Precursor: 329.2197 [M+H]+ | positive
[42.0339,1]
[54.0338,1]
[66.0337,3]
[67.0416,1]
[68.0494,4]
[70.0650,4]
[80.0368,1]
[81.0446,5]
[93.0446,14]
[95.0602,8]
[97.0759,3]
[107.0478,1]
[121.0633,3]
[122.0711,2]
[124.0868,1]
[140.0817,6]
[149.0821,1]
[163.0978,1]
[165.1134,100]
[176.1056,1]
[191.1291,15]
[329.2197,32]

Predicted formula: C16H24N8. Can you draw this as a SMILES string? N1(c2nccc(N(C)C)n2)CCN(c2nccc(N(C)C)n2)CC1. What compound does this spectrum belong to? 2-{4-[4-(dimethylamino)pyrimidin-2-yl]piperazin-1-yl}-N,N-dimethylpyrimidin-4-amine. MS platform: Orbitrap ID-X, MSn scans merged into one pseudo-MS2. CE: stepped or merged NCE 20/40/45/60.
